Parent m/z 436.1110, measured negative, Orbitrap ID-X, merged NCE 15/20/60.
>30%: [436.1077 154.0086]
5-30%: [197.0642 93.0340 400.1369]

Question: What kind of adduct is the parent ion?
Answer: [M+Cl]-
Question: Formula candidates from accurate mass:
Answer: C20H23N3O4S (+1.7 ppm), C23H20ClN5 (+2.2 ppm), C10H24FN9O3S2 (-2.9 ppm), C17H22ClF2N5O2 (-3.5 ppm); 67 CHNOPSFCl formulas within 5 ppm
Question: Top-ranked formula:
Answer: C20H23N3O4S
Question: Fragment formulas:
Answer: 197.0642 C10H13O2S-
Question: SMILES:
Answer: CC(C)S(=O)(=O)c1ccc(CC(=O)NCc2ccc(-c3ccnn3C)o2)cc1
